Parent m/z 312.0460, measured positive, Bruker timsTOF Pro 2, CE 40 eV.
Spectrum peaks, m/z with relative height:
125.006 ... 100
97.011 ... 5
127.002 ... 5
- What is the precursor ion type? [M+H]+
- Which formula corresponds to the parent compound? C14H14ClNO3S
- Which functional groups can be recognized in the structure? amide; methoxy; benzene ring; thiophene; aryl chloride
- Give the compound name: N-(5-chloro-2,4-dimethoxyphenyl)-5-methylthiophene-2-carboxamide
- Best-matching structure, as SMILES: COc1cc(OC)c(NC(=O)c2ccc(C)s2)cc1Cl
